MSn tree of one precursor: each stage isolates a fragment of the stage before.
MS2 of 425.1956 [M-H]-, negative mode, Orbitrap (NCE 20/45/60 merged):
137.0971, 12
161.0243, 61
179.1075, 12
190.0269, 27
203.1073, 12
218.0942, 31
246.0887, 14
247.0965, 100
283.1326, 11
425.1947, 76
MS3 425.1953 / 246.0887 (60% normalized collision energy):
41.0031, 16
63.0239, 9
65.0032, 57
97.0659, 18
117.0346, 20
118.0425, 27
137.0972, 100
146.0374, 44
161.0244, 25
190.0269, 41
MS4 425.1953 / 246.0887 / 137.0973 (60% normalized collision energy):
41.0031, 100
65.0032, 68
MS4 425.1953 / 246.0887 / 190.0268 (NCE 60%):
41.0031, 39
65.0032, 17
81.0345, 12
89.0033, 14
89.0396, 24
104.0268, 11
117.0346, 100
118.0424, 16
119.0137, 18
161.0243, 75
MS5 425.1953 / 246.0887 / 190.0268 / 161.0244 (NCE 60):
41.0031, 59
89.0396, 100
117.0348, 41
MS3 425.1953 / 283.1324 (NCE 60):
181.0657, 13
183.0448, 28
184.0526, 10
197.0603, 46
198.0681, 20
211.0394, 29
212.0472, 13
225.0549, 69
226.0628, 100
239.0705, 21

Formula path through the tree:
C25H29O6-, minus C11H15O2 gives C14H14O4-, minus C5HO3 gives C9H13O-
C25H29O6-, minus C11H15O2 gives C14H14O4-, minus C4H8 gives C10H6O4-, minus CHO gives C9H5O3-
FORMULA	C25H30O6
SMILES	CCCCCc1cc2cc(O)cc(Oc3c(O)cc(O)cc3CCCCC)c2c(=O)o1
NAME	8-(2,4-dihydroxy-6-pentylphenoxy)-6-hydroxy-3-pentyl-1H-isochromen-1-one
